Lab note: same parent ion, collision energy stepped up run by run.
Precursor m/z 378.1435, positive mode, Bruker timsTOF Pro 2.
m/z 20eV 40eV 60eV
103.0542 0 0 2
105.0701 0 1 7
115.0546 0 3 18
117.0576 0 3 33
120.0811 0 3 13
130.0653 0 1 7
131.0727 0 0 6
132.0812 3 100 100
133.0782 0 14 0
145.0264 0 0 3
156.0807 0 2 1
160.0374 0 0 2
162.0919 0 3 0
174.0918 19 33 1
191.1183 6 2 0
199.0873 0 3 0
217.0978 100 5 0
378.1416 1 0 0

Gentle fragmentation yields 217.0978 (C12H13N2O2+) as the main ion, while stronger fragmentation makes 132.0812 (C9H10N+) the main ion.
1. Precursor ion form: [M+H]+
2. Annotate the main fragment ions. 217.0978 C12H13N2O2+; 174.0918 C11H12NO+; 132.0812 C9H10N+; 120.0811 C8H10N+; 117.0576 C8H7N+; 115.0546 C9H7+
3. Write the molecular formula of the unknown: C19H18F3N3O2
4. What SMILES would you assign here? O=C(C)Nc1cccc2c1CCN(C(=O)Nc1ccc(C(F)(F)F)cc1)C2
5. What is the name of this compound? 5-acetamido-N-[4-(trifluoromethyl)phenyl]-1,2,3,4-tetrahydroisoquinoline-2-carboxamide
